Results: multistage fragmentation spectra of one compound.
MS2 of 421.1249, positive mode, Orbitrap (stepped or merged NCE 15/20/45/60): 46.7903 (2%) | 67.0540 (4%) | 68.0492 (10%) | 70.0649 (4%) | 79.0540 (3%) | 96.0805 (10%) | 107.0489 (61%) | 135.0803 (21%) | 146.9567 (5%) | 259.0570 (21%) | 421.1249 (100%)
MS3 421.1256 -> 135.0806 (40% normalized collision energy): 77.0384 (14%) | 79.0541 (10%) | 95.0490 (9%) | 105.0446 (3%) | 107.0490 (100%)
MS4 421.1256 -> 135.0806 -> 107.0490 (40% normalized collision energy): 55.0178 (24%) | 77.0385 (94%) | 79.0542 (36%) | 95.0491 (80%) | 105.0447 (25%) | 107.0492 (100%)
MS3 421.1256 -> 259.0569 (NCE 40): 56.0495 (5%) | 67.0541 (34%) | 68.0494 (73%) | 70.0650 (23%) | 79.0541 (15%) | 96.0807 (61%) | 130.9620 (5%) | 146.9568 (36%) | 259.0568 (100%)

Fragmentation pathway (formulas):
C20H25N2O4S2+ -(C11H14N2O3S2)-> C9H11O+ -(C2H4)-> C7H7O+
C20H25N2O4S2+ -(C10H10O2)-> C10H15N2O2S2+
Ion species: [M+H]+
Empirical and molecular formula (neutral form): C20H24N2O4S2
Identify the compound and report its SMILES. CCOc1ccc(CC(=O)N2CC3CC2CC3NS(=O)(=O)c2cccs2)cc1
